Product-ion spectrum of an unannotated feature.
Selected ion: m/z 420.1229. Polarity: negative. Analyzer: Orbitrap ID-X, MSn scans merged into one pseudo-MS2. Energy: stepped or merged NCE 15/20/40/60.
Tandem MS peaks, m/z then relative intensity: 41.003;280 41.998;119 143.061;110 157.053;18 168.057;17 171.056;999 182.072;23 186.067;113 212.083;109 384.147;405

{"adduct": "[M+Cl]-", "formula": "C22H19N5O2", "smiles": "O=C(NCCn1nc(-c2ccccc2)ccc1=O)c1cc(-c2ccccc2)n[nH]1"}
